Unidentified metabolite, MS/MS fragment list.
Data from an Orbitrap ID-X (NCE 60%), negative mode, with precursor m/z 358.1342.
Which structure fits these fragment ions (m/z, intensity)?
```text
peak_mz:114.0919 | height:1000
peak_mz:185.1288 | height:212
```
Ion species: [M+Cl]-. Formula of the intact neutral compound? C16H22FN3O3. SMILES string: CCNC(=O)NC1CCCC(OC(=O)Nc2ccc(F)cc2)C1.
